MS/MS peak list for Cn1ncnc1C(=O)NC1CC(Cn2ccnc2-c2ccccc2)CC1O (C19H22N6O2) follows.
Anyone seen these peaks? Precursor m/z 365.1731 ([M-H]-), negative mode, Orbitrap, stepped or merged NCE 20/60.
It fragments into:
big peaks: 143.0609 41.9981 | mid-size peaks: 365.1725 282.1244 | small peaks: 55.0297 44.9977
